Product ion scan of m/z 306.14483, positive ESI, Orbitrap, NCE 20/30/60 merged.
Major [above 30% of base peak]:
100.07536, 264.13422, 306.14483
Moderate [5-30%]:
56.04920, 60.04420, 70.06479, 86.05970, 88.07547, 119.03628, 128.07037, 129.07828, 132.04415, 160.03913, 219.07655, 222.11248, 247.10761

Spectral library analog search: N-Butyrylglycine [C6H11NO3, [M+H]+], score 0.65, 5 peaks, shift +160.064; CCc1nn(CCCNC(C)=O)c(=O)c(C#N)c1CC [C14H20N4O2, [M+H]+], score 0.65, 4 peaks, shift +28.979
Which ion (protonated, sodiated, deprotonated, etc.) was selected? [M+H]+
exact_mass_neutral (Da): 305.1376
Candidate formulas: C15H19N3O4 (0.0 ppm), C15H25ClFNS (-1.6 ppm), C10H22F3N3O2S (-3.0 ppm), C16H20FN3S (+4.4 ppm); 14 CHNOPSFCl formulas within 5 ppm
Formula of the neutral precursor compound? C15H19N3O4
Which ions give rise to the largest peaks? 264.13422 C13H18N3O3+; 247.10761 C13H15N2O3+; 100.07536 C5H10NO+
Class-specific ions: 100.07536 = methylene-morpholinium
What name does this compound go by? N'-{4-[2-(4-morpholinyl)-2-oxoethoxy]benzylidene}acetohydrazide
Propose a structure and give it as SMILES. CC(=O)NN=Cc1ccc(OCC(=O)N2CCOCC2)cc1
